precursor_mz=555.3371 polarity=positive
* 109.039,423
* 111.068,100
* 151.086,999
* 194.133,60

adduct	[2M+H]+
formula	C12H19N7O
fragments	151.086 C8H11N2O+, 111.068 C4H7N4+, 109.039 C5H5N2O+
smiles	Cc1cc(C(=O)NC(C)c2nnnn2C)nn1C(C)C
instrument	Bruker timsTOF Pro 2
collision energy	60 eV
ccs	218.7
